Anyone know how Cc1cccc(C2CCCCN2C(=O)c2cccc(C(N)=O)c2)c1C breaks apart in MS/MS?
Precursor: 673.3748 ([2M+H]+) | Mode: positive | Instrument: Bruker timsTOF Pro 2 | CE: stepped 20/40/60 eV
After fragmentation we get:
m/z	Rel. Int.	Annotation
119.086	3.2	C9H11+
148.040	48.8	C8H6NO2+
165.066	6.0	C8H9N2O2+
173.133	63.3	C13H17+
231.113	13.8	C13H15N2O2+
337.191	100.0	C21H25N2O2+
Collision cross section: 252.4
